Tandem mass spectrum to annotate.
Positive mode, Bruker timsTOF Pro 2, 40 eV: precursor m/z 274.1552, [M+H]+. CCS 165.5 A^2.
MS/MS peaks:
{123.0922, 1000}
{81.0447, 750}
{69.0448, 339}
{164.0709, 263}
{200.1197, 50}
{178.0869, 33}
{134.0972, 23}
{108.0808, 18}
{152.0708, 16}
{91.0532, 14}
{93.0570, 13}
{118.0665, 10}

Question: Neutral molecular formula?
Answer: C15H19N3O2
Question: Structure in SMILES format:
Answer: Cc1cc(NC(C)CCn2cccn2)cc(C(=O)O)c1
